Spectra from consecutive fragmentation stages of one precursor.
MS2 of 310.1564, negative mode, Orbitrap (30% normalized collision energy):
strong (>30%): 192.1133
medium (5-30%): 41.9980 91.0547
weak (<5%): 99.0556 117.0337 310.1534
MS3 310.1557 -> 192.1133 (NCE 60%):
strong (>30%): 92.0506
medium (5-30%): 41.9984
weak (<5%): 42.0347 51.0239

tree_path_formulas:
C18H20N3O2- -(C8H6O)-> C10H14N3O-
Which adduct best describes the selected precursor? [M-H]-
Which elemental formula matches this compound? C18H21N3O2
Assigned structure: Cc1ccc(C(=O)NCCCNC(=O)Cc2ccccc2)cn1
